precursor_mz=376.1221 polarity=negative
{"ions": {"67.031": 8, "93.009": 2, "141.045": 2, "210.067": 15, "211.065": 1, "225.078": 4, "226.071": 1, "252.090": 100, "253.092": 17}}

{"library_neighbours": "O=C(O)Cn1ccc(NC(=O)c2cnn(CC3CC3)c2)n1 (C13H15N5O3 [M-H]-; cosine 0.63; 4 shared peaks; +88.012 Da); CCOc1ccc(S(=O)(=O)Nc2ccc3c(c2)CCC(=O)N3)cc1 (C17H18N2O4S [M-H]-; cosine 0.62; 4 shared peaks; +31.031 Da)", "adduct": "[M-H]-", "formula": "C20H16FN5O2", "smiles": "c1(-n2ncc3c(=O)[nH]c(N4CCOc5cccc(F)c5C4)nc32)ccccc1", "instrument": "Bruker timsTOF Pro 2", "collision_energy": "40 eV", "ccs": "186.8"}
